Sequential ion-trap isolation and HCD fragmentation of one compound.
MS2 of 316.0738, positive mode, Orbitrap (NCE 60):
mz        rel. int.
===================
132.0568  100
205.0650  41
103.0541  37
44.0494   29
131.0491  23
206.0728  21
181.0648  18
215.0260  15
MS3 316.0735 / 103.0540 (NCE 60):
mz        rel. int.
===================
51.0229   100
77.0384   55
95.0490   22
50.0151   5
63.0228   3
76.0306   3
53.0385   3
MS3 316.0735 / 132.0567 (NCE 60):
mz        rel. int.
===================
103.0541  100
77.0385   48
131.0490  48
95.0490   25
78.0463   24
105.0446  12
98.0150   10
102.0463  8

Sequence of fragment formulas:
C17H15ClNO3+, minus C9H8ClNO3 gives C8H7+
Q: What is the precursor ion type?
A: [M+H]+
Q: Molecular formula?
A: C17H14ClNO3
Q: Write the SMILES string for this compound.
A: CN1CC(O)=C(c2ccccc2Oc2ccc(Cl)cc2)C1=O
